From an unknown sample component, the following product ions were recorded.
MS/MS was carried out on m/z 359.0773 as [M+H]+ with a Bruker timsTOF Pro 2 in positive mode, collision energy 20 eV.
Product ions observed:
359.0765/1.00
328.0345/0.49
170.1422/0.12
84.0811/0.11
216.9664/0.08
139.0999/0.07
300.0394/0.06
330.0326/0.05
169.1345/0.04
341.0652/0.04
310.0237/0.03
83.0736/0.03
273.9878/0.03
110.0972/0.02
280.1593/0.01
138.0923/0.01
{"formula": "C15H20BrFN2O2", "smiles": "CNC1CCCN(C(=O)C(C)Oc2ccc(F)cc2Br)C1"}
